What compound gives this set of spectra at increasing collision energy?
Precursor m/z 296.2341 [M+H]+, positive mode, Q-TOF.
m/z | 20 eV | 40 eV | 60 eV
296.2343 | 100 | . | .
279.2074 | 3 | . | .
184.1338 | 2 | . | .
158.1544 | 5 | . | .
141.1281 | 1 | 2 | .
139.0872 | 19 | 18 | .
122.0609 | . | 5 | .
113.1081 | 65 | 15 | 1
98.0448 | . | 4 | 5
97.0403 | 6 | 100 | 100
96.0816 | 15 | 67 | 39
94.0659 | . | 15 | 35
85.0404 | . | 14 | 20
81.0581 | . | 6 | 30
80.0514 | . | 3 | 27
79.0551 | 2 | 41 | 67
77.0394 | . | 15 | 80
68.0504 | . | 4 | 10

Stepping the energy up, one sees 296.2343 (C16H30N3O2+) lose its lead to 97.0403 (C4H5N2O+).
FORMULA	C16H29N3O2
SMILES	CC(C)(CNC(=O)N1CC2CCC2(N)C1)C1CCOCC1
